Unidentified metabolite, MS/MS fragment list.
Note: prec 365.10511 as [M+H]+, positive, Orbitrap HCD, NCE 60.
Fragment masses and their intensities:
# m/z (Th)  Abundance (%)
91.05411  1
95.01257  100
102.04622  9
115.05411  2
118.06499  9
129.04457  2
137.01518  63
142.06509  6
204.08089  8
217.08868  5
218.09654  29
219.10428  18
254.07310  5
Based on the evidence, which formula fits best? C21H17ClN2O2. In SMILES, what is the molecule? O=C(NCC(c1ccccc1Cl)c1c[nH]c2ccccc12)c1ccco1.
